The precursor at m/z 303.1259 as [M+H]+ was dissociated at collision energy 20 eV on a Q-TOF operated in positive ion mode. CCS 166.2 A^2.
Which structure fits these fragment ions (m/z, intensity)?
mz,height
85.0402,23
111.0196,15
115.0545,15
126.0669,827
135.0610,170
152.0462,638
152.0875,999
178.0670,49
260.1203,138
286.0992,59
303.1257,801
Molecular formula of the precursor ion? C15H16FN4O2+. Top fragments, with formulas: 286.0992 C15H13FN3O2+, 178.0670 C10H9FNO+, 152.0875 C9H11FN+, 152.0462 C6H6N3O2+, 135.0610 C9H8F+. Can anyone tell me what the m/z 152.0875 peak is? C9H11FN+. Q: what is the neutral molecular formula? C15H15FN4O2. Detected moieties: methoxy; urea; benzene ring; pyrimidine; aryl fluoride. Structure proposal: c1ccc(C2(NC(=O)Nc3cc(OC)ncn3)CC2)c(F)c1.
